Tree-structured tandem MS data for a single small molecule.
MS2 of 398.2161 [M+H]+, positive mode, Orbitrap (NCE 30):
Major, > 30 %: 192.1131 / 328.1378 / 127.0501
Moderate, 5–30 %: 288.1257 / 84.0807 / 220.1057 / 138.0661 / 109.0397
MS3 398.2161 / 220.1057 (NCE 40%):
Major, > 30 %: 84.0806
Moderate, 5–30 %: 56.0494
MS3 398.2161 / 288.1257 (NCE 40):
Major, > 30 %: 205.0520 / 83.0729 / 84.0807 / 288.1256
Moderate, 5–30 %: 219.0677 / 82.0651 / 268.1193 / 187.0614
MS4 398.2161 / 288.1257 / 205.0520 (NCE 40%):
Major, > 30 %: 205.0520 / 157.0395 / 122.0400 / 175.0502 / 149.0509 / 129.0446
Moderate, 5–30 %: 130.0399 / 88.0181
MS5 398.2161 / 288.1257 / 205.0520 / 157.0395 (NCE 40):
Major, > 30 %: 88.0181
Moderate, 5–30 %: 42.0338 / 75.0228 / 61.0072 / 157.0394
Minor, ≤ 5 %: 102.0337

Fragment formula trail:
C19H27F3N5O+, minus C10H14N2O gives C9H13F3N3+
C19H27F3N5O+, minus C5H12F2 gives C14H15FN5O+
formula	C19H26F3N5O
smiles	CCC(CC)n1nc(C)cc1C(=O)N1CCCC(n2ccc(C(F)(F)F)n2)C1
